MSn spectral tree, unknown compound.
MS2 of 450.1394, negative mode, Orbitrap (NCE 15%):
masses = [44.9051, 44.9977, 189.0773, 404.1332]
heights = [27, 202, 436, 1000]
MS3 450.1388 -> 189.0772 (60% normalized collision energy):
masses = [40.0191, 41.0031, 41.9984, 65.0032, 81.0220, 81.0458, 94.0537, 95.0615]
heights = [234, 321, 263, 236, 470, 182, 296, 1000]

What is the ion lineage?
C20H19F3N5O4- -(C11H10F3NO3)-> C9H9N4O-
1. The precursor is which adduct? [M+HCOO]-
2. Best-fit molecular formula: C19H18F3N5O2
3. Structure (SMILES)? Cc1cc(C)n(-c2ccc(=O)n(CCNC(=O)c3cccc(C(F)(F)F)c3)n2)n1
